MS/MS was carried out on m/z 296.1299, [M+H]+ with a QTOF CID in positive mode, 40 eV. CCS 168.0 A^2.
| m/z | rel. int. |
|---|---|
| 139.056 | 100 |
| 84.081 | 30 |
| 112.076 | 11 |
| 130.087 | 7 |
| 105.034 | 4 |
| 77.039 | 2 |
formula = C15H18FNO4
smiles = COc1ccc(CC(=O)N2CCC(C)(C(=O)O)C2)cc1F
